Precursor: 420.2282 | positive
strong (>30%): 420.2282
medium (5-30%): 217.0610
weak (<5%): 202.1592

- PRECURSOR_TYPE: [M+H]+
- Predicted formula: C25H29N3O3
- Calculate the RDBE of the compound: 13
- Key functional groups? amide, imide, urea, benzene ring, piperidine
- Structure, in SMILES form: Cc1ccc(CC2CCN(C(=O)c3ccc(C4(C)NC(=O)NC4=O)cc3)CC2)cc1C
- Instrument: Orbitrap ID-X
- Energy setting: 20% (normalized)
